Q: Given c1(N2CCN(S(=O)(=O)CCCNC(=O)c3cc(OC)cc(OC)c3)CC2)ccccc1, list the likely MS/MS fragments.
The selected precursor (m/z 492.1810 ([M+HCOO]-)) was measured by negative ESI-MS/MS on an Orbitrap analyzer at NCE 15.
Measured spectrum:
| m/z | rel. int. | ion |
|---|---|---|
| 44.9976 | 613 |  |
| 225.0694 | 88 | C10H13N2O2S- |
| 284.0591 | 125 | C12H14NO5S- |
| 446.1757 | 999 | C22H28N3O5S- |
| 492.1819 | 52 |  |
